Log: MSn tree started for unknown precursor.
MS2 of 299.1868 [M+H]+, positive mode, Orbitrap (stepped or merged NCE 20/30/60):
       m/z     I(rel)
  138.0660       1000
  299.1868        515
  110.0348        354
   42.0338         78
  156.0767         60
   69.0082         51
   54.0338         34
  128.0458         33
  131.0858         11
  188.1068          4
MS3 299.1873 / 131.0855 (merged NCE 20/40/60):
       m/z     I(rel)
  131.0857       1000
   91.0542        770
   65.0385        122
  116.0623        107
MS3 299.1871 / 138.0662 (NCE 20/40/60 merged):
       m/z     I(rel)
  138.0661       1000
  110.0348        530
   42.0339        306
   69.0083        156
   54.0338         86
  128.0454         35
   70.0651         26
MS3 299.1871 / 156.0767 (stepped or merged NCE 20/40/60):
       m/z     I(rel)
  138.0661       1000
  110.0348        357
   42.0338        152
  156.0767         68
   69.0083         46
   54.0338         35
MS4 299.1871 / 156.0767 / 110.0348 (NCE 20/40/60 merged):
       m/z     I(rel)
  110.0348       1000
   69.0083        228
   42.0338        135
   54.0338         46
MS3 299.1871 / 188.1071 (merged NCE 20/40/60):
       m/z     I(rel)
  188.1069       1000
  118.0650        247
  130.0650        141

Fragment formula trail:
C17H23N4O+, minus C7H12N4O gives C10H11+
C17H23N4O+, minus C11H15N gives C6H8N3O+
C17H23N4O+, minus C5H9N3 gives C12H14NO+
FORMULA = C17H22N4O
SMILES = CCn1nc(C)c(C(=O)N2CCCCCc3ccccc32)n1
NAME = 1-(2-ethyl-5-methyl-2H-1,2,3-triazole-4-carbonyl)-1,2,3,4,5,6-hexahydro-1-benzazocine
